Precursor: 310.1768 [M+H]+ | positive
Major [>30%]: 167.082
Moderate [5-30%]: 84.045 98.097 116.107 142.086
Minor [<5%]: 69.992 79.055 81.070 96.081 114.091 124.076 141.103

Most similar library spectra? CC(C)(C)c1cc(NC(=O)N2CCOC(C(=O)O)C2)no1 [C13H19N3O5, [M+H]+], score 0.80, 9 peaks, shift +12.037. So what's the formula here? C15H23N3O4. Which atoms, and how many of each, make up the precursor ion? C15H24N3O4+. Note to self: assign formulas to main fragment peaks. 167.082 C8H11N2O2+, 142.086 C7H12NO2+, 116.107 C6H14NO+, 98.097 C6H12N+, 84.045 C4H6NO+. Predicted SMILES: CC1CN(C(=O)C(=O)Nc2cc(C(C)(C)C)on2)CC(C)O1. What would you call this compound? N-(5-tert-butyl-1,2-oxazol-3-yl)-2-(2,6-dimethylmorpholin-4-yl)-2-oxoacetamide. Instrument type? Bruker timsTOF Pro 2. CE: 40 eV. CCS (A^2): 182.6.
